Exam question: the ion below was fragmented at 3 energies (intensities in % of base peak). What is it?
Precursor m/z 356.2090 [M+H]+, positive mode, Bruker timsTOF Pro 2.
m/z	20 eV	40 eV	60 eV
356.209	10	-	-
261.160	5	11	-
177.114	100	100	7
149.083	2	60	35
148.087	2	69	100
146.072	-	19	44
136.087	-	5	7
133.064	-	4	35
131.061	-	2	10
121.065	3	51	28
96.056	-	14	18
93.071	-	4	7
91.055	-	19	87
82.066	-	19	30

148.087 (C8H10N3+) becomes the base peak at high energy, while 177.114 (C9H13N4+) holds that role at low energy.
fragments: 261.160 C15H21N2O2+, 177.114 C9H13N4+, 149.083 C7H9N4+, 148.087 C8H10N3+, 146.072 C8H8N3+, 133.064 C9H9O+, 121.065 C8H9O+, 96.056 C4H6N3+
formula: C19H25N5O2
smiles: c1(OC)ccccc1CN(C)C(=O)CN1CCCC1c1ccc(N)nn1
name: 2-[2-(6-aminopyridazin-3-yl)pyrrolidin-1-yl]-N-[(2-methoxyphenyl)methyl]-N-methylacetamide
